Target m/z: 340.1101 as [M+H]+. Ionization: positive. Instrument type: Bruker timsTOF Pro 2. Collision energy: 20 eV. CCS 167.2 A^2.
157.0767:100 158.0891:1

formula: C18H17N3O2S
smiles: O=C(CS(=O)Cc1ccc(-n2cccn2)cc1)Nc1ccccc1
